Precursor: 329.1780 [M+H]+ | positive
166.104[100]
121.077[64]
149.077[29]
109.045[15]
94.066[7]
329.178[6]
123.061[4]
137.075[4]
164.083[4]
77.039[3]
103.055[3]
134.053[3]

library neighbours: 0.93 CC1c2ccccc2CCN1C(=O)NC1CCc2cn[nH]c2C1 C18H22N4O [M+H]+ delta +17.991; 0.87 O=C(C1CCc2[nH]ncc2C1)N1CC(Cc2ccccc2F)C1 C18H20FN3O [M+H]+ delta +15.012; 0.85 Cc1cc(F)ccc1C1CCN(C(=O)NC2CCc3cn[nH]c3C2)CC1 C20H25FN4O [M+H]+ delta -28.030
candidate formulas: C15H22F2N4O2 (-1.1 ppm), C18H21FN4O (+2.4 ppm), C14H26F2O6 (+3.0 ppm), C14H29FO5S (-3.8 ppm), C13H28O9 (-7.9 ppm); 40 CHNOPSFCl formulas within 10 ppm
formula: C18H21FN4O
fragments: 166.104 C10H13FN+; 164.083 C8H10N3O+; 149.077 C10H10F+; 137.075 C9H10F+; 123.061 C8H8F+; 109.045 C7H6F+; 94.066 C6H8N+
rdbe: 10
groups: urea, benzene ring, pyrazole, aryl fluoride
name: 6-fluoro-1-methyl-N-(4,5,6,7-tetrahydro-1H-indazol-6-yl)-1,2,3,4-tetrahydroisoquinoline-2-carboxamide
smiles: C1(C)c2ccc(F)cc2CCN1C(=O)NC1CCc2cn[nH]c2C1
instrument: Bruker timsTOF Pro 2
collision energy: 20/40/60 eV combined
ccs: 182.3
